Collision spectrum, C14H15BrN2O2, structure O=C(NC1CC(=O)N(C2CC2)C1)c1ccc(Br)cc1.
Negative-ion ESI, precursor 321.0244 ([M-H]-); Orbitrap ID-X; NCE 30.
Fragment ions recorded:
41.9979 67 CNO- | 78.9181 22 Br- | 122.0602 4 C7H8NO- | 179.9438 3 C7H3BrN- | 197.9544 100 C7H5BrNO- | 321.0221 24 C14H14BrN2O2-
